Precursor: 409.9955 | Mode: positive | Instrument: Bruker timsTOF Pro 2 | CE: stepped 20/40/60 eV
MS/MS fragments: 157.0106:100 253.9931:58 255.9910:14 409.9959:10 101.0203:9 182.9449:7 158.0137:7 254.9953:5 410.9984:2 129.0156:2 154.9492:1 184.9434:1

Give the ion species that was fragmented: [M+H]+. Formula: C16H10BrF2N3O3. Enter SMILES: O=C(NCc1noc(-c2cccc(Br)c2)n1)c1c(O)cc(F)cc1F. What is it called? N-{[5-(3-bromophenyl)-1,2,4-oxadiazol-3-yl]methyl}-2,4-difluoro-6-hydroxybenzamide.
